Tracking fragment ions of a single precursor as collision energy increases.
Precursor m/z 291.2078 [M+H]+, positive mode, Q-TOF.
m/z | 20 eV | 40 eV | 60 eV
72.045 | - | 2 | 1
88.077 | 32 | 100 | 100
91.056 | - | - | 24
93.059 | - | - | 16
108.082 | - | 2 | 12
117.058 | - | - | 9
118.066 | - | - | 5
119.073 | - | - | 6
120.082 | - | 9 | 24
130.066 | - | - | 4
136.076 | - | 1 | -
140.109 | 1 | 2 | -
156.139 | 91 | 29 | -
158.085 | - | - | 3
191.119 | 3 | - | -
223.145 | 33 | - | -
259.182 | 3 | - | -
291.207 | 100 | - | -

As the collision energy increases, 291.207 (C17H27N2O2+) gives way to 88.077 (C4H10NO+) as the dominant ion.
{"fragments": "223.145 C12H19N2O2+, 156.139 C9H18NO+, 120.082 C8H10N+, 108.082 C7H10N+, 93.059 C6H7N+, 91.056 C7H7+, 88.077 C4H10NO+", "formula": "C17H26N2O2", "smiles": "COCCN(CC(=O)Nc1ccccc1C)C1CCCC1"}
